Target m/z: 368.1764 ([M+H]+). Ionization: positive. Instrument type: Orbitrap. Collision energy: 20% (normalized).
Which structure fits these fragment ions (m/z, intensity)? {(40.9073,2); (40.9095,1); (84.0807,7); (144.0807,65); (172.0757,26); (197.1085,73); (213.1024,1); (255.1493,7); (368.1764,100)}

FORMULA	C21H22FN3O2
SMILES	C(Oc1ccc(F)cn1)C1CCN(C(=O)Cc2cn(C)c3ccccc23)C1
